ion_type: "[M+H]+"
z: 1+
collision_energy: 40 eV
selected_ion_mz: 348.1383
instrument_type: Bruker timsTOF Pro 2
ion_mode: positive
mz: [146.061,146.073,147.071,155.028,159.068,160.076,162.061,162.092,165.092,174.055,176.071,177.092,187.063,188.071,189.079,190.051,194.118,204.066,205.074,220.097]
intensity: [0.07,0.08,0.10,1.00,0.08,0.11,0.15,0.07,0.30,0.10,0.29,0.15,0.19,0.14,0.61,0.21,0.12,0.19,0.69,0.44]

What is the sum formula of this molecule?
C17H21N3O3S
What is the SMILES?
O(C)c1cc2c(cc1OC)CN(C(=O)Nc1ncc(CC)s1)CC2
